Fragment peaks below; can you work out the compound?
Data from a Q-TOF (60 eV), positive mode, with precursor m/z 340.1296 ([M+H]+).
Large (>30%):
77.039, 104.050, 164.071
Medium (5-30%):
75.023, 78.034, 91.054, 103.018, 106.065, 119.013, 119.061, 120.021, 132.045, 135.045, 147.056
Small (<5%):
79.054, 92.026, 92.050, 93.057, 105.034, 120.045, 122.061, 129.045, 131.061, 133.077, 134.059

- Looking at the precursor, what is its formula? C18H18N3O4+
- Deduce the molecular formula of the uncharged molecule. C18H17N3O4
- Which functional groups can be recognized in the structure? ester, amide, lactam, methoxy, aniline nitrogen, benzene ring
- Annotation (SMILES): COC(=O)c1cccc(NCC(=O)N2CC(=O)Nc3ccccc32)c1
